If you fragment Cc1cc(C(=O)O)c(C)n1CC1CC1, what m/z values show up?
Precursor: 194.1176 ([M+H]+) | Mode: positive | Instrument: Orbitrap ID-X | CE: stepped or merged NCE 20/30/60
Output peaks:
55.0540  100
150.1273  80
194.1172  49
96.0804  48
108.0804  46
140.0703  31
81.0569  11
